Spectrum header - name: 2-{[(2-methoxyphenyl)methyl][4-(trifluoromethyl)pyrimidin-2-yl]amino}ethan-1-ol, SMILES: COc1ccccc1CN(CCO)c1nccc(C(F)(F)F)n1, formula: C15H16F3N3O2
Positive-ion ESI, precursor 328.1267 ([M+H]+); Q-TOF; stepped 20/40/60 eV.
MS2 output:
|Product m/z|I|
|---|---|
|220.070|3|
|190.059|3|
|121.065|100|
|93.070|8|
|91.054|92|
|65.039|3|
CCS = 168.1
